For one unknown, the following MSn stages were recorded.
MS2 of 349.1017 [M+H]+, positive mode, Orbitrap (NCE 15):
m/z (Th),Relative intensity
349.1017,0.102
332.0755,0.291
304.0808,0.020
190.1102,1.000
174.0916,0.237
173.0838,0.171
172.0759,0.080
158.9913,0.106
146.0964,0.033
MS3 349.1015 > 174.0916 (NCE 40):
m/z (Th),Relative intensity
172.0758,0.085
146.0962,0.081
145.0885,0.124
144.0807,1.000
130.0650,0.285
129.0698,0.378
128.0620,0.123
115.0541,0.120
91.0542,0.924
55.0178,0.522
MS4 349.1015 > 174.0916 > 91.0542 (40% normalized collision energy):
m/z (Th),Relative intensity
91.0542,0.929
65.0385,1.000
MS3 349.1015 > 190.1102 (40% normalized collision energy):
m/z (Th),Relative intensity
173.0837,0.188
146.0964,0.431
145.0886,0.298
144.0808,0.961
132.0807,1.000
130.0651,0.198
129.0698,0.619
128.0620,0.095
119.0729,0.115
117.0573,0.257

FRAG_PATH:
C17H18FN2O3S+ -(C6H6FNO2S)-> C11H12NO+ -(C4H5NO)-> C7H7+
C17H18FN2O3S+ -(C6H4FO2S)-> C11H14N2O+
Write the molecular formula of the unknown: C17H17FN2O3S. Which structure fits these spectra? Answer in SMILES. O=C1CCC(NS(=O)(=O)c2ccc(F)cc2)C(c2ccccc2)N1. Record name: rac-4-fluoro-N-[(2R,3S)-6-oxo-2-phenylpiperidin-3-yl]benzene-1-sulfonamide.
